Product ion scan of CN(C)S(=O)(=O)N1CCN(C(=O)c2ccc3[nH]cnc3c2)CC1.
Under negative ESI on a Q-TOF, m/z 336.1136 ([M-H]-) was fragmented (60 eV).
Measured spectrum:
227.094:100 184.052:82 185.060:71 172.051:53 130.054:37 116.038:23 170.036:19 198.067:5 200.083:5 156.056:4 142.041:3 199.074:3 115.030:3 160.051:2
